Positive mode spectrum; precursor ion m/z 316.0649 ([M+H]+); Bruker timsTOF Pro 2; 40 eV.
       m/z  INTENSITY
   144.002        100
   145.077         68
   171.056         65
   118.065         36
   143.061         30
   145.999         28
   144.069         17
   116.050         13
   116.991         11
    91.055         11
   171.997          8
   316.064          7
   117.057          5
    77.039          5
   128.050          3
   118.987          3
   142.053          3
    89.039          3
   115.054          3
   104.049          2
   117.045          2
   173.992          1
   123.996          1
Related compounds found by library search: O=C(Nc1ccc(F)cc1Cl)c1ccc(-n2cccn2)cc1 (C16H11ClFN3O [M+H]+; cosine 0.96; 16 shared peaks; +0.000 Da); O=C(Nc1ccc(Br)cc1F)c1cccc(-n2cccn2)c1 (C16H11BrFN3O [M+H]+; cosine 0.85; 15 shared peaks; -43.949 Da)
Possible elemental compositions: C16H11ClFN3O (+0.5 ppm), C11H16F3NO2S2 (+0.5 ppm), C9H13N7O2S2 (+1.3 ppm), C9H14FNO10 (-8.1 ppm); 59 CHNOPSFCl formulas within 10 ppm
Molecular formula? C16H11ClFN3O
Functional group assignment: amide; benzene ring; pyrazole; aryl fluoride; aryl chloride
Any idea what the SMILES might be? c1(F)cc(Cl)ccc1NC(=O)c1ccc(-n2cccn2)cc1
